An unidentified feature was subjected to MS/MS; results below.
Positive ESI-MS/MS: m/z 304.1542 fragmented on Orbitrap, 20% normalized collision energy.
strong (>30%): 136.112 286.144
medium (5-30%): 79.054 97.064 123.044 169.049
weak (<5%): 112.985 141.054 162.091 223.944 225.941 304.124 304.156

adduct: [M+H]+
precursor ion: C17H22NO4+
fragments: 286.144 C17H20NO3+, 136.112 C9H14N+, 97.064 C6H9O+
neutral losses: H2O (water) to 286.144
formula: C17H21NO4
rdbe: 8
groups: carboxylic acid; amide; benzene ring
smiles: C(=O)(Nc1c(C)cccc1CC)C1C2CCC(O2)C1C(=O)O
